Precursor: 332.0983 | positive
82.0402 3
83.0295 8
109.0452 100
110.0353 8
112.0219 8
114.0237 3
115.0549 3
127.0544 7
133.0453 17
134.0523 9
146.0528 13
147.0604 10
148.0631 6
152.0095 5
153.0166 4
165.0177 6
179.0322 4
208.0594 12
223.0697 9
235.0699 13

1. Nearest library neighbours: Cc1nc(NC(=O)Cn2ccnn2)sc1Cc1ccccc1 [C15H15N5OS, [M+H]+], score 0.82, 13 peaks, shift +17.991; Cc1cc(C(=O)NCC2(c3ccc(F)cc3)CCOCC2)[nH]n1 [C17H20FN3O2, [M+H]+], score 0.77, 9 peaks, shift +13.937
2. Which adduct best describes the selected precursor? [M+H]+
3. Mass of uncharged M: 331.0903
4. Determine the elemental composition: C15H14FN5OS
5. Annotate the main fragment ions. 235.0699 C12H12FN2S+; 208.0594 C11H11FNS+; 109.0452 C7H6F+
6. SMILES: Cc1nc(NC(=O)Cn2cncn2)sc1Cc1cccc(F)c1
7. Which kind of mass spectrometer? Bruker timsTOF Pro 2
8. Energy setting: 60 eV
9. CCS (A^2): 179.3
